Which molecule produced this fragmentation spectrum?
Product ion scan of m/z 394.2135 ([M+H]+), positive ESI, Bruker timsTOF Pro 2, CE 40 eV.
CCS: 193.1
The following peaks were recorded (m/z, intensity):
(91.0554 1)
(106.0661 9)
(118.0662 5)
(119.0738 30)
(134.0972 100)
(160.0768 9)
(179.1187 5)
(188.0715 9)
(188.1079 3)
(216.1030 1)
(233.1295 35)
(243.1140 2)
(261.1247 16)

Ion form [M+H]+; neutral M computed as 394.2135 - 1.0073 = 393.2062.
Of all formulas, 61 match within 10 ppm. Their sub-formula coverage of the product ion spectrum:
C20H28FN3O4 -0.4 ppm, 100%
C16H27N9OS +0.8 ppm, 100%
C23H27N3O3 +2.5 ppm, 100%
Tie-break: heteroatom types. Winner C23H27N3O3 (+2.5 ppm, RDBE 12); runner-up C20H28FN3O4 needs more element kinds.
Product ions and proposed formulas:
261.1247 C14H17N2O3+, loss of C9H11N
233.1295 C13H17N2O2+, loss of C10H11NO
188.0715 C11H10NO2+, loss of C12H18N2O
160.0768 C10H10NO+, loss of C13H18N2O2
134.0972 C9H12N+, loss of C14H16N2O3
119.0738 C8H9N+, loss of C15H19N2O3
106.0661 C7H8N+, loss of C16H20N2O3
Taken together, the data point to N-{4-[(dimethylcarbamoyl)methyl]phenyl}-1-(2-ethylphenyl)-5-oxopyrrolidine-3-carboxamide (C23H27N3O3; CCc1ccccc1N1CC(C(=O)Nc2ccc(CC(=O)N(C)C)cc2)CC1=O).
